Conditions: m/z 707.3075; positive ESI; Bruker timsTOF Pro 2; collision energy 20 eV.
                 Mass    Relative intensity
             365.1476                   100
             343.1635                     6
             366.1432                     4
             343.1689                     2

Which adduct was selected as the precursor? [2M+Na]+. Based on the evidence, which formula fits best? C19H22N2O4. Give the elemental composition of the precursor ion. C38H44N4NaO8+. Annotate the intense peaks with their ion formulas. 365.1476 C19H22N2NaO4+.
